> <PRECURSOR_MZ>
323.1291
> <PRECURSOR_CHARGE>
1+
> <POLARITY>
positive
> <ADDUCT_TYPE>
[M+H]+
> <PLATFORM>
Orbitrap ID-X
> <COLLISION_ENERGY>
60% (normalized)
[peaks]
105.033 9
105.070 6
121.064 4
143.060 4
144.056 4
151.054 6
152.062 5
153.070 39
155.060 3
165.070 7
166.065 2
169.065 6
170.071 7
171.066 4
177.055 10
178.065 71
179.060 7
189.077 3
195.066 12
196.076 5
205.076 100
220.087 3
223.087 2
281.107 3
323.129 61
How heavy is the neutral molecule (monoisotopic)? 322.1218. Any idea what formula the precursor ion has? C21H15N4+. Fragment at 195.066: C11H7N4+. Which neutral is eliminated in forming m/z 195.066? C10H8. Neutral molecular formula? C21H14N4. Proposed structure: c12ccccc1c(-c1ccnc3nc(-c4ccccc4)nn13)ccc2.
